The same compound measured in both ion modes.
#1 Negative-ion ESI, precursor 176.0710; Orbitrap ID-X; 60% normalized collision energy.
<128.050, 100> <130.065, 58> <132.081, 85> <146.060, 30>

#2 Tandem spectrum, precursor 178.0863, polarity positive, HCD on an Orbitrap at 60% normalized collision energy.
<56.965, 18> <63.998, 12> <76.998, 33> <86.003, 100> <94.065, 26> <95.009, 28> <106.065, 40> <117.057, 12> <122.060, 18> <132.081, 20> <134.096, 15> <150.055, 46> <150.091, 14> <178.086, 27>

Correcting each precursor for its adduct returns 177.0783 from 176.0710 as [M-H]-; 177.0790 from 178.0863 as [M+H]+.
Q: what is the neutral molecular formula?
C10H11NO2
Major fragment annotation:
from the [M-H]- precursor, 146.060 C9H8NO-; 132.081 C9H10N-; 130.065 C9H8N-; 128.050 C9H6N-
Assigned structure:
O=C(O)c1ccnc2c1CCCC2
